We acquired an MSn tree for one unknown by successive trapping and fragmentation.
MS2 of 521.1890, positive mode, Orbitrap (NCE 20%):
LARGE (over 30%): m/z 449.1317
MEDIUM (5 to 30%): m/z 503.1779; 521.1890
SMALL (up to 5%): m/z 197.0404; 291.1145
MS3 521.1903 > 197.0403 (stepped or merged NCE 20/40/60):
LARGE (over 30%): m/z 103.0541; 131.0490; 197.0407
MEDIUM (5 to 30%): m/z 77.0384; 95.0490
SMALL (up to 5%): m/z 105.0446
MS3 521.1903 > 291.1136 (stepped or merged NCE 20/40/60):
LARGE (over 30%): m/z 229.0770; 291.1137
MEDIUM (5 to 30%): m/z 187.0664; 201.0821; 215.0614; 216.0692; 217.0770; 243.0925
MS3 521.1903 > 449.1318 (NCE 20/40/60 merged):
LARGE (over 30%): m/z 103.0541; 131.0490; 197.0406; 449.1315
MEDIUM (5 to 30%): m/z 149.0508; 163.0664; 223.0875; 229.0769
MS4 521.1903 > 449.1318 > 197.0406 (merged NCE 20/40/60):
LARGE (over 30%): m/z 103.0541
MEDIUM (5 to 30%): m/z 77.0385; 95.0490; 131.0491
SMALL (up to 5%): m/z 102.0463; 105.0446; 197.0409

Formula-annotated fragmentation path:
C26H28F3N2O6+ -(C16H21FN2O4)-> C10H7F2O2+
C26H28F3N2O6+ -(C11H12F2O3)-> C15H16FN2O3+
C26H28F3N2O6+ -(C4H8O)-> C22H20F3N2O5+ -(C12H13FN2O3)-> C10H7F2O2+
Adduct	[M+H]+
Formula	C26H27F3N2O6
Smiles	CC(C)(CO)c1cc2cc(NC(=O)C3(c4ccc5c(c4)OC(F)(F)O5)CC3)c(F)cc2n1CC(O)CO
Name	Tezacaftor
